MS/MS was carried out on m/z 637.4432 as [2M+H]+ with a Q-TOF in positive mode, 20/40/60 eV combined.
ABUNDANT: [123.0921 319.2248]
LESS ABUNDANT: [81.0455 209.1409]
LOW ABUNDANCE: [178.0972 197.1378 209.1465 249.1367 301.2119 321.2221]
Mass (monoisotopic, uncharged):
318.2168
Composition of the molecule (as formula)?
C16H26N6O
Formula, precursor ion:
C32H53N12O2+
Which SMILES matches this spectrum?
CC(C)n1cncc1CN1CCCC(O)(Cc2nncn2C)C1
What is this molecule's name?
3-[(4-methyl-4H-1,2,4-triazol-3-yl)methyl]-1-{[1-(propan-2-yl)-1H-imidazol-5-yl]methyl}piperidin-3-ol
